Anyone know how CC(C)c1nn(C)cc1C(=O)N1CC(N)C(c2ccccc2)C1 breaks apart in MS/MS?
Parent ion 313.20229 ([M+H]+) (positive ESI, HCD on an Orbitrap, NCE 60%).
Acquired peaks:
over 30%: [151.08658 123.05515 133.07593 123.09147]
5 to 30%: [92.04924 95.06014 83.06010 106.06489 124.07554 82.06485 82.02848 70.06485 110.05986]
up to 5%: [68.04920 65.03833 113.07074]
